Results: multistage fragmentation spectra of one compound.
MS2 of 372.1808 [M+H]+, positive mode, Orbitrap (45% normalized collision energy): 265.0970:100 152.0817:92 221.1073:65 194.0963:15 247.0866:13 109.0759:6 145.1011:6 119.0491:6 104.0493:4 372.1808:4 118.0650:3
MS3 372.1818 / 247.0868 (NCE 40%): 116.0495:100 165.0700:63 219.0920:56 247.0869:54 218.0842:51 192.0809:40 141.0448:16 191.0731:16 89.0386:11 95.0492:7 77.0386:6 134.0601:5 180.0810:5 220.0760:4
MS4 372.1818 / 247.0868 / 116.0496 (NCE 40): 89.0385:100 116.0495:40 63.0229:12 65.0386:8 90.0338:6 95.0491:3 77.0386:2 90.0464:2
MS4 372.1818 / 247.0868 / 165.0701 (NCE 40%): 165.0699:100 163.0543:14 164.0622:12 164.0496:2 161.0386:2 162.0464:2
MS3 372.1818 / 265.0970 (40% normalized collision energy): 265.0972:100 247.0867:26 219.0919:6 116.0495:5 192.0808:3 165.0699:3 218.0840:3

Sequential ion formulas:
C22H22N5O+, minus C6H11N3 gives C16H11N2O+
C22H22N5O+, minus C8H11 gives C14H11N5O+
Write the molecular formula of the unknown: C22H21N5O. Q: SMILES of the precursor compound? CCc1ncn(C)c1NC(=O)c1cc(-c2ccccc2)n(-c2ccccc2)n1.
